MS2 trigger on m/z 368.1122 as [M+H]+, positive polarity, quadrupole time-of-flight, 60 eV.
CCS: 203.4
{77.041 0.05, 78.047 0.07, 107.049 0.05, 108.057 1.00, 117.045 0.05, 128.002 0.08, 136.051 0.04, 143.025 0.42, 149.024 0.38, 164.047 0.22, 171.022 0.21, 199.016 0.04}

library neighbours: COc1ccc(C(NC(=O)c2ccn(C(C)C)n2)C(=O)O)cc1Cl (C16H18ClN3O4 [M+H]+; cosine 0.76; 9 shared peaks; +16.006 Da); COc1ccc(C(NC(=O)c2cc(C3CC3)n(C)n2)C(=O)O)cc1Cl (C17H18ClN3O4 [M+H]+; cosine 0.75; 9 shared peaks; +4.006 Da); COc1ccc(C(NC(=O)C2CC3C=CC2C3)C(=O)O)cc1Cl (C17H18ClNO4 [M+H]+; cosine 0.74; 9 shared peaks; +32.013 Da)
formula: C15H18ClN5O4
smiles: COc1ccc(C(NC(=O)c2nnn(C(C)(C)C)n2)C(=O)O)cc1Cl
